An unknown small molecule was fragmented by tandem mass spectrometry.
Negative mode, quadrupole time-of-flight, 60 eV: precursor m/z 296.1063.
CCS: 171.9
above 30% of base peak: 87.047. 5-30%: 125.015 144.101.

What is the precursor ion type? [M-H]-. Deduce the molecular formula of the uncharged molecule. C15H20ClNO3. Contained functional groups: carboxylic acid; amide; benzene ring; aryl chloride. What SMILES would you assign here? CC(C)(NC(=O)Cc1cccc(Cl)c1)C(C)(C)C(=O)O. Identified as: 3-[2-(3-chlorophenyl)acetamido]-2,2,3-trimethylbutanoic acid.
